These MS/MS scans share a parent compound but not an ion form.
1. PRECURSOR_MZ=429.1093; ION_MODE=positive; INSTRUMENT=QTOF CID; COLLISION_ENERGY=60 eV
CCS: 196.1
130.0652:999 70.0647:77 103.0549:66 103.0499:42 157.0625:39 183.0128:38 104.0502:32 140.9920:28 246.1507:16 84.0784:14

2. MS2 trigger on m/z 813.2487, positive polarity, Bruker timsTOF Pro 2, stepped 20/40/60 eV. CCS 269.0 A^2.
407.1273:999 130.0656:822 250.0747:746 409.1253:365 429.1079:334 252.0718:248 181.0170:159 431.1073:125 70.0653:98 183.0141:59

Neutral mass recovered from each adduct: 406.1201 from 429.1093 as [M+Na]+, 406.1207 from 813.2487 as [2M+H]+.
- What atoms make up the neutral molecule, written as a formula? C22H19ClN4O2
- Annotated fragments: from the [2M+H]+ precursor, 407.1273 C22H20ClN4O2+; 250.0747 C12H13ClN3O+; 181.0170 C8H6ClN2O+; 130.0656 C9H8N+; 70.0653 C4H8N+
- Annotation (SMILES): O=C(Cc1c[nH]c2ccccc12)N(Cc1nnc(-c2ccccc2Cl)o1)C1CC1
